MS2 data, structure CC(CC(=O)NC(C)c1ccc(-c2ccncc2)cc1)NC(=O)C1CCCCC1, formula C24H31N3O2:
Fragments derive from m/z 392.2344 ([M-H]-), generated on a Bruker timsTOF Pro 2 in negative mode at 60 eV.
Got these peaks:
intense (over 30%) | 154.066 [C11H8N-]
moderate (5 to 30%) | 126.092 [C7H12NO-] / 168.078 / 168.084 / 196.078 [C13H10NO-]
